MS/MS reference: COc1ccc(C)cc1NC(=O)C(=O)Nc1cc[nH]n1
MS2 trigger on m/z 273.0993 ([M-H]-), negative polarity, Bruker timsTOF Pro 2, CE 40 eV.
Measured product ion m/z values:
**LOW (up to 5%)** 148.0421
**HIGH (over 30%)** 82.0403; 108.0197; 121.0530
CCS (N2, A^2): 175.5
